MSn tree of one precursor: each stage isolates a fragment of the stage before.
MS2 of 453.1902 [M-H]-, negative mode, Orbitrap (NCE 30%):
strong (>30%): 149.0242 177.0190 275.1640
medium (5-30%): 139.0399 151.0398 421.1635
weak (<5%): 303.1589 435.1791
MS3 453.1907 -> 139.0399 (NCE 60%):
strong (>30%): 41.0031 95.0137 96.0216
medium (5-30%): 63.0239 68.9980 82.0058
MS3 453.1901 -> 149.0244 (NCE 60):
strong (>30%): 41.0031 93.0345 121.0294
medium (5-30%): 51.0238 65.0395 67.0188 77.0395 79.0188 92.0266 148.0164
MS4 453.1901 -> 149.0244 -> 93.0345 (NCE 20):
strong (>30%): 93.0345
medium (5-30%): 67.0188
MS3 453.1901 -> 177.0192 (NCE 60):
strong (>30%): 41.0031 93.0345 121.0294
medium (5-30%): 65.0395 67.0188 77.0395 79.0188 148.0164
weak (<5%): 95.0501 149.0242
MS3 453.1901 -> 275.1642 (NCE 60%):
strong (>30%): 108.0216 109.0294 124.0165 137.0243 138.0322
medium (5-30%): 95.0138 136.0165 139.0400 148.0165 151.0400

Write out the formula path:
C26H29O7- -(C19H22O4)-> C7H7O3-
C26H29O7- -(C18H24O4)-> C8H5O3- -(C2O2)-> C6H5O-
C26H29O7- -(C17H24O3)-> C9H5O4-
C26H29O7- -(C9H6O4)-> C17H23O3-
Question: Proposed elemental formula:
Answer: C26H30O7
Question: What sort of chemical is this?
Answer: Phenylpropanoids and polyketides > Flavonoids > Flavans
Question: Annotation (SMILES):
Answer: c1(O)ccc(C2Oc3c(CC(CC=C(C)C)C(=C)C)c(O)cc(OC)c3C(=O)C2O)c(O)c1
Question: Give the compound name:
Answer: Kushenol I
Question: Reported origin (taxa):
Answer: Sophora flavescens, Megaselia flavescens, Gentiana straminea and 1 more
